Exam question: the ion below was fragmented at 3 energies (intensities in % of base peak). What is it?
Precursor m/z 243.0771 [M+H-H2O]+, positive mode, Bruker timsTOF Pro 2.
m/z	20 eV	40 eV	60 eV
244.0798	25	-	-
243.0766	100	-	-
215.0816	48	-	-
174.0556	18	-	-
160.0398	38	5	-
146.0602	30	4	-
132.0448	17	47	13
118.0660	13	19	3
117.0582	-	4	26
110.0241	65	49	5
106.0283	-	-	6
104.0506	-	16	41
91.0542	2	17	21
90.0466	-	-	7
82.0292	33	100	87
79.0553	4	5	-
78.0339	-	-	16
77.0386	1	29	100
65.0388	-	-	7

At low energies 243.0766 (C13H11N2O3+) dominates the spectrum; 77.0386 (C6H5+) does so at high energies.
Annotated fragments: 215.0816 C12H11N2O2+, 160.0398 C9H6NO2+, 146.0602 C9H8NO+, 132.0448 C8H6NO+, 118.0660 C8H8N+, 117.0582 C8H7N+, 110.0241 C5H4NO2+, 104.0506 C7H6N+
From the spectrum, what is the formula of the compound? C13H12N2O4
Please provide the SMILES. Cc1cc(C(=O)Nc2ccc(C)c(C(=O)O)c2)on1
